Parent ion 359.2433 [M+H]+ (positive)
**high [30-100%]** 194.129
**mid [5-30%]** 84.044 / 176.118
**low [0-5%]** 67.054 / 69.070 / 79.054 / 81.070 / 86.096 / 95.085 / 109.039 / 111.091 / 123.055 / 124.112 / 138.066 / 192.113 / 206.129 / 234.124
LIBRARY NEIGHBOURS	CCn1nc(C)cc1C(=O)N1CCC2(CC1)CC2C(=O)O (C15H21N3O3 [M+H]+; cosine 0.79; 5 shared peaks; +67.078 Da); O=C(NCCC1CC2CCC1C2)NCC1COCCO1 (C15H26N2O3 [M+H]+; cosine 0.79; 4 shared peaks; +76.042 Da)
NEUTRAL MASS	358.2369
FORMULA	C20H30N4O2
NAME	N-[2-(CYCLOHEX-1-EN-1-YL)ETHYL]-2-[4-METHYL-6-OXO-2-(PIPERIDIN-1-YL)-1,6-DIHYDROPYRIMIDIN-1-YL]ACETAMIDE
SMILES	Cc1cc(=O)n(CC(=O)NCCC2=CCCCC2)c(N2CCCCC2)n1
INSTRUMENT	Orbitrap ID-X
COLLISION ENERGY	NCE 60%
